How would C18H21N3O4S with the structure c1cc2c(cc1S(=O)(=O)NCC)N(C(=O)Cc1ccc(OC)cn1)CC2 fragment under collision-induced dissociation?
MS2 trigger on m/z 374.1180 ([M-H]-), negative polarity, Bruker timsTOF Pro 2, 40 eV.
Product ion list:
105.0217   0.043 "C6H3NO-", 108.0124   0.160 "C2H6NO2S-", 117.0578   0.064, 133.0166   0.337 "C7H3NO2-", 148.0404   1.000 "C8H6NO2-", 161.1073   0.057, 180.0122   0.027 "C8H6NO2S-", 181.0196   0.302 "C8H7NO2S-", 223.0548   0.043 "C10H11N2O2S-", 225.0711   0.831
